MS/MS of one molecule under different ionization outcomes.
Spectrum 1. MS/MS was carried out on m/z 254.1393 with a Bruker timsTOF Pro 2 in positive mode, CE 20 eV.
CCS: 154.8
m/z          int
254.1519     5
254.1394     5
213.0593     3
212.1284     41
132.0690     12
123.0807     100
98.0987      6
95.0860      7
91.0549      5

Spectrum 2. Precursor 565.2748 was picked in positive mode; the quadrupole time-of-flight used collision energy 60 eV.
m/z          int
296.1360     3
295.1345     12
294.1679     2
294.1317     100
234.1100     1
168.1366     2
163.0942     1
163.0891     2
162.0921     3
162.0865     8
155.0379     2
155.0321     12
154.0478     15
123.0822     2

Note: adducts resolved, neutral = 271.1426 from 254.1393 as [M+H-H2O]+, 271.1428 from 565.2748 as [2M+Na]+.
1. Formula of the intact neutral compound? C13H21NO5
2. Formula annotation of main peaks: from the [2M+Na]+ precursor, 294.1317 C13H21NNaO5+, 162.0921 C10H12NO+, 154.0478 C5H9NNaO3+
3. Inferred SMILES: O=C(O)CC1(NC(=O)C2COCCO2)CCCCC1
